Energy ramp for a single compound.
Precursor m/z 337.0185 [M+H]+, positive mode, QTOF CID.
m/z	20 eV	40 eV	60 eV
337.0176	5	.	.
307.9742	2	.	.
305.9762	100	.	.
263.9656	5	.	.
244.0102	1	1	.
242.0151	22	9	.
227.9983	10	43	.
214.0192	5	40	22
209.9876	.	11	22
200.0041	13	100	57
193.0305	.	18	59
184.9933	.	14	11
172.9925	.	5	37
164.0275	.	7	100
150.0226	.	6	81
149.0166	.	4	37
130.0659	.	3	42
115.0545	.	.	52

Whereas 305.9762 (C11H10Cl2NO3S+) is the most intense fragment under gentle conditions, 164.0275 (C9H7ClN+) prevails under harsh ones.
Question: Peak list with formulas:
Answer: 305.9762 C11H10Cl2NO3S+, 242.0151 C11H10Cl2NO+, 227.9983 C10H8Cl2NO+, 214.0192 C10H10Cl2N+, 209.9876 C10H6Cl2N+, 200.0041 C9H8Cl2N+, 172.9925 C8H7Cl2+, 164.0275 C9H7ClN+
Question: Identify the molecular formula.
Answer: C12H14Cl2N2O3S
Question: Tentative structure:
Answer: N(C)S(=O)(=O)CC(=O)N1CCc2cc(Cl)cc(Cl)c2C1
